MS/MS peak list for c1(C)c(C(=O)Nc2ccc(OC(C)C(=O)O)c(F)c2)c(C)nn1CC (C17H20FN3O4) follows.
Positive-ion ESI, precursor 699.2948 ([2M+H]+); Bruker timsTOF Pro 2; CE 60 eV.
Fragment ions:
# dominant (>30%)
205.132 149.059 [C9H9O2+] 278.130 [C14H17FN3O2+] 151.088
Collision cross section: 251.7
